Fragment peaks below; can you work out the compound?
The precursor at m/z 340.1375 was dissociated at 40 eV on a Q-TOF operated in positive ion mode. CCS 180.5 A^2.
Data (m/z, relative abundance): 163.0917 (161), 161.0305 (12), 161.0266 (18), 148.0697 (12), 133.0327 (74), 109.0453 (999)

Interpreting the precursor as [M+H]+ gives M = 340.1375 - 1.0073, i.e. 339.1302 Da.
53 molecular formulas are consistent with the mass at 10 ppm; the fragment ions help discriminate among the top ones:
C17H22FNO3S -0.6 ppm, 100%
C15H16F3N5O -1.4 ppm, 100%
C12H17F4N5O2 -4.8 ppm, 100%
C15H19F2N5S -8.0 ppm, 100%
While C17H22FNO3S and C15H16F3N5O explain an equal share of the peaks, the assignment goes to C17H22FNO3S (-0.6 ppm, RDBE 7).
Assigned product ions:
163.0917 C11H12F+, loss of C6H11NO3S
133.0327 C5H9O2S+, loss of C12H14FNO
109.0453 C7H6F+, loss of C10H17NO3S; fluorobenzyl
Fragment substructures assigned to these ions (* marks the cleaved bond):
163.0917 *C(c1ccc(F)cc1)C1CCC1
133.0327 *CC1CCS(=O)(=O)C1
109.0453 *C(*)c1ccc(F)cc1
Compound: N-[cyclobutyl(4-fluorophenyl)methyl]-2-(1,1-dioxo-1lambda6-thiolan-3-yl)acetamide. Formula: C17H22FNO3S. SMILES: O=C(CC1CCS(=O)(=O)C1)NC(c1ccc(F)cc1)C1CCC1.
Mirror-image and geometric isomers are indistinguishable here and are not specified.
